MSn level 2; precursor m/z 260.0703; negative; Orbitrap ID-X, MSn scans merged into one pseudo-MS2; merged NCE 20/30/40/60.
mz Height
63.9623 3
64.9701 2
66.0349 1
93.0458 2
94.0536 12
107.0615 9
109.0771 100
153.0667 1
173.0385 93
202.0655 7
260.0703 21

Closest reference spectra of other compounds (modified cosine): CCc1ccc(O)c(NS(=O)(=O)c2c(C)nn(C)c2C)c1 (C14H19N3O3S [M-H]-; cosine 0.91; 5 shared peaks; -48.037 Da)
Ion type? [M-H]-
What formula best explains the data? C9H15N3O4S
From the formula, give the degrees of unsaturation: 4
Identify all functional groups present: carboxylic acid, sulfonamide, pyrazole
Annotation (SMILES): Cc1nn(C)c(C)c1S(=O)(=O)N(C)CC(=O)O
